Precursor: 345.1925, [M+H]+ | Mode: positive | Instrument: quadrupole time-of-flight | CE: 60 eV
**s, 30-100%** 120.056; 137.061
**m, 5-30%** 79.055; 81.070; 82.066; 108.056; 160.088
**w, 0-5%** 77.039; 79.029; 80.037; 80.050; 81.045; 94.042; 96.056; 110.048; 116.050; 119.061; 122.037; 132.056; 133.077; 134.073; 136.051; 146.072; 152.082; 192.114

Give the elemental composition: C18H24N4O3. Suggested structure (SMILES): CCc1oc(C(=O)NCC2CC(OC)CN2c2ccncn2)cc1C.
